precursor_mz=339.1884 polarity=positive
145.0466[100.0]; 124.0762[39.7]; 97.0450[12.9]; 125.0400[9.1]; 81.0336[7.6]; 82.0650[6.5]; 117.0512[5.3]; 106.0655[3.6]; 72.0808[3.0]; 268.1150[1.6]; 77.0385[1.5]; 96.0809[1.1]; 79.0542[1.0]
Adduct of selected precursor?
[M+H]+
Possible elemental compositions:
C18H24F2N2O2 (+1.6 ppm), C12H26N4O7 (+2.9 ppm), C13H25ClF2N6 (+4.1 ppm), C13H27FN4O3S (+6.9 ppm), C17H26N2O5 (-9.0 ppm); 35 CHNOPSFCl formulas within 10 ppm
Which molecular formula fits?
C18H24F2N2O2
Peak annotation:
145.0466 C7H7F2O+, 125.0400 C7H6FO+, 124.0762 C7H10NO+, 97.0450 C6H6F+, 81.0336 C5H5O+
Loss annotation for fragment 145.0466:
C11H18N2O
Molecular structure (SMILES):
Cc1ccc(C(CNC(=O)C2C3CC(F)(F)CC32)N2CCCC2)o1
Which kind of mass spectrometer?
Bruker timsTOF Pro 2
Which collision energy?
40 eV
Collision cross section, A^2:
183.2
